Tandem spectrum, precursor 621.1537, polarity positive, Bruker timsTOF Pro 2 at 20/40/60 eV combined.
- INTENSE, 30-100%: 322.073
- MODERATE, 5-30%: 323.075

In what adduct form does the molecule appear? [2M+Na]+. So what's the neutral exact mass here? 299.0827. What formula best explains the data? C13H17NO5S. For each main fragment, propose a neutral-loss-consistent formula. 322.073 C13H17NNaO5S+.
